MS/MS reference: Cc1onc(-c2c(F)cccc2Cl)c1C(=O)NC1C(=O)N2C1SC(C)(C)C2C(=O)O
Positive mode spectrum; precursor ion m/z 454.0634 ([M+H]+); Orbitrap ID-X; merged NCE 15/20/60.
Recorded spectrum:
mz,intensity,formula
160.0428,999,C6H10NO2S+
114.0376,471,C5H8NS+
295.0297,270,
182.0180,101,
87.0265,85,C4H7S+
195.9965,79,
